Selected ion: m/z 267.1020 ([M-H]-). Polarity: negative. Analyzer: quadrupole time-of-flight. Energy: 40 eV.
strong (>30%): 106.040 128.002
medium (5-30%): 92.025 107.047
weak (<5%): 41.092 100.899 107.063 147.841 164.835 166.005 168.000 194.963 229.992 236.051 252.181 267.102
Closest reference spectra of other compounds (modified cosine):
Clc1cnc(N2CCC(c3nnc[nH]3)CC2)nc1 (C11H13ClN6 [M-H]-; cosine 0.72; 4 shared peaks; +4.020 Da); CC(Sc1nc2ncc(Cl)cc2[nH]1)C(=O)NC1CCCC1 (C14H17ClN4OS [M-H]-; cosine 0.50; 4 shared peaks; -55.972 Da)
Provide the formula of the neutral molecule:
C12H17ClN4O
What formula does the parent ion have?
C12H16ClN4O-
Total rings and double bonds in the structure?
6
Predicted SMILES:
O=C(CNc1ncc(Cl)cn1)NC1CCCCC1
